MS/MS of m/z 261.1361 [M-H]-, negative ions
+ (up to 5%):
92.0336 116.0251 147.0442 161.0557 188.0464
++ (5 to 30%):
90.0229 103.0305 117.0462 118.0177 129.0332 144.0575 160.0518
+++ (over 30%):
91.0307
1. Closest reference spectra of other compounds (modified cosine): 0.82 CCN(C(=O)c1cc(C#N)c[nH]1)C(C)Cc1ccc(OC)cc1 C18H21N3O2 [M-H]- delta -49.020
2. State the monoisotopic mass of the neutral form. 262.1430
3. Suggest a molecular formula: C13H18N4O2
4. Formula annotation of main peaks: 160.0518 C8H6N3O-, 144.0575 C8H6N3-, 118.0177 C6H2N2O-, 117.0462 C7H5N2-, 116.0251 C6H2N3-, 103.0305 C6H3N2-, 91.0307 C5H3N2-, 90.0229 C5H2N2-
5. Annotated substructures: amide; nitrile
6. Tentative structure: [nH]1cc(C#N)cc1C(=O)NC(C)C(=O)N(CC)CC
7. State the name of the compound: 2-[(4-cyano-1H-pyrrol-2-yl)formamido]-N,N-diethylpropanamide
8. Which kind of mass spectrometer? Bruker timsTOF Pro 2
9. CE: 40 eV
10. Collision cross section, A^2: 164.8
